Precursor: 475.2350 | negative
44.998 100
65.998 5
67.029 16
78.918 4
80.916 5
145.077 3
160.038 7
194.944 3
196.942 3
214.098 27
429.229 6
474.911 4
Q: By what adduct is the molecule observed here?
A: [M+HCOO]-
Q: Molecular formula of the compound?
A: C26H30N4O2
Q: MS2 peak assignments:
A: 429.229 C26H29N4O2-; 214.098 C12H12N3O-; 145.077 C9H9N2-; 67.029 C3H3N2-
Q: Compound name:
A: 1-[6-(3,5-dimethylphenoxy)pyrimidin-4-yl]-N-(2-phenylethyl)piperidine-4-carboxamide
Q: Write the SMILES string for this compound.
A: Cc1cc(C)cc(Oc2cc(N3CCC(C(=O)NCCc4ccccc4)CC3)ncn2)c1
Q: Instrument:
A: Orbitrap ID-X, MSn scans merged into one pseudo-MS2
Q: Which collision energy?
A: NCE 15/20/40/60 merged
